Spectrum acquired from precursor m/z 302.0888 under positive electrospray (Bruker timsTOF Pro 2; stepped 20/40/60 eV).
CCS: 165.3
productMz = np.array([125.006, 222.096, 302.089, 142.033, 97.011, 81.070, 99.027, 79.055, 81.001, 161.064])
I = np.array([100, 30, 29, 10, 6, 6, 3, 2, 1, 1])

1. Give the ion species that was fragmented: [M+H]+
2. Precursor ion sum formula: C13H20NO3S2+
3. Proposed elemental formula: C13H19NO3S2
4. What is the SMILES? Cc1ccsc1C(=O)NC1CCCC(S(C)(=O)=O)C1
